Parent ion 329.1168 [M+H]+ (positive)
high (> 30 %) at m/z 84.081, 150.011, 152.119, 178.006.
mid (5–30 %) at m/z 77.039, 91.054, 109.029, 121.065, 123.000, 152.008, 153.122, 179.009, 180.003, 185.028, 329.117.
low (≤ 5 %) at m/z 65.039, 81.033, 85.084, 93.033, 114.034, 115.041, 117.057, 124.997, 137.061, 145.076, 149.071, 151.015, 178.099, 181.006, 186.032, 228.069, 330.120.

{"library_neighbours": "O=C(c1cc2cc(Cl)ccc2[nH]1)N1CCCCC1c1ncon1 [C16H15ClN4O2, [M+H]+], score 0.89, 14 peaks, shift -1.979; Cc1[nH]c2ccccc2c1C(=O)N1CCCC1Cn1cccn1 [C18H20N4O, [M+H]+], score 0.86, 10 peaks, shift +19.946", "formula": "C17H17ClN4O", "diagnostic_ions": "84.081 = tetrahydropyridinium (piperidine type); 77.039 = phenyl", "rdbe": "11", "groups": "amide; benzene ring; indole; piperidine; pyrazole; aryl chloride", "smiles": "c1(C(=O)N2CCCC(n3cccn3)C2)c[nH]c2cc(Cl)ccc12", "instrument": "Bruker timsTOF Pro 2", "collision_energy": "20/40/60 eV combined", "ccs": "175.2"}
